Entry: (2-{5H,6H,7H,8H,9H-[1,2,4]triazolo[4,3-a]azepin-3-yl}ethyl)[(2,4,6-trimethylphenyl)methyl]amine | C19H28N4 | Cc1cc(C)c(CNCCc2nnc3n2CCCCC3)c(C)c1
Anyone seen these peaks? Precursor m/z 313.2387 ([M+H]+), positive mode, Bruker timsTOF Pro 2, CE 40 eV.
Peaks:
**High (above 30% of base peak)** 133.1021
**Mid (5-30%)** 105.0705, 152.1192, 181.1456
**Low (below 5%)** 91.0550, 164.1189
